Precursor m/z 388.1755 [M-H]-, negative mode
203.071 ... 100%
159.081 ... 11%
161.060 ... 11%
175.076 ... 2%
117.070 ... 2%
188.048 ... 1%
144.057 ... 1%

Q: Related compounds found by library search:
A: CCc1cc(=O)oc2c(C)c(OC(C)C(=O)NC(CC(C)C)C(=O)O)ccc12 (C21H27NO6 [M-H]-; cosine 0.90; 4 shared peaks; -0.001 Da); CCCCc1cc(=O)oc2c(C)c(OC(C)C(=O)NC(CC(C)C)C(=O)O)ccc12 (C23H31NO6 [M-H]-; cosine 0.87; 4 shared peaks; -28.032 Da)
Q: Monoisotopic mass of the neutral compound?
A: 389.1838
Q: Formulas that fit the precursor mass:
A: C14H30ClF2N5OS (0.0 ppm), C16H34Cl2FN3S (-1.7 ppm), C21H27NO6 (-2.7 ppm), C19H26F3NO4 (+3.6 ppm), C25H27NOS (+3.7 ppm); 39 CHNOPSFCl formulas within 5 ppm
Q: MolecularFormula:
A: C21H27NO6
Q: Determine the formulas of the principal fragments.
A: 203.071 C12H11O3-; 161.060 C10H9O2-; 159.081 C11H11O-
Q: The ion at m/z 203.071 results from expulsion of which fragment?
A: C9H15NO3
Q: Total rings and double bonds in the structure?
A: 9
Q: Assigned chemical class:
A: Carboxylic acids and derivatives
Q: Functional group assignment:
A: carboxylic acid; amide; benzene ring
Q: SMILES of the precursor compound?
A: Cc1c(C)c2ccc(OC(C)C(=O)NC(CC(C)C)C(=O)O)c(C)c2oc1=O
Q: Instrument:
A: Orbitrap ID-X
Q: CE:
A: NCE 60%
